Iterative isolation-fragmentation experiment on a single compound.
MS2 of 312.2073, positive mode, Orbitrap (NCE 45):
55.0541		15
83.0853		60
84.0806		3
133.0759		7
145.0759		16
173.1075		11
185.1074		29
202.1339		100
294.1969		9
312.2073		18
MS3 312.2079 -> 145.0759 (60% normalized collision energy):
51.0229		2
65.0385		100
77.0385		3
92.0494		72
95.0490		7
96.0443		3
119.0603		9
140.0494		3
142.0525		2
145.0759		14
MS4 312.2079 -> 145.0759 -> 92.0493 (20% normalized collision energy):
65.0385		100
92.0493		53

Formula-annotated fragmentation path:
C19H26N3O+ -(C10H17NO)-> C9H9N2+ -(C3H3N)-> C6H6N+
Question: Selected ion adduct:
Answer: [M+H]+
Question: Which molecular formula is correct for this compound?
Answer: C19H25N3O
Question: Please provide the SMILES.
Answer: O=C(C1CCCCC1)N1CCCC(c2nc3ccccc3[nH]2)C1
